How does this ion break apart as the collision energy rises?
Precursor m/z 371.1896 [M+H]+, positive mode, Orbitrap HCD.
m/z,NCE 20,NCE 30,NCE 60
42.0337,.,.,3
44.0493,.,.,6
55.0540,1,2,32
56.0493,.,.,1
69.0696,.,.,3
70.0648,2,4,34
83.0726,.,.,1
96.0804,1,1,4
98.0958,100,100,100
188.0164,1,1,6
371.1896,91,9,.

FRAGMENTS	98.0958 C6H12N+; 70.0648 C4H8N+; 55.0540 C4H7+
FORMULA	C20H26N4OS
SMILES	CN1CCC(N2CCN(C(=O)c3ccc(-c4cccs4)nc3)CC2)CC1
NAME	1-(1-METHYLPIPERIDIN-4-YL)-4-[6-(THIOPHEN-2-YL)PYRIDINE-3-CARBONYL]PIPERAZINE
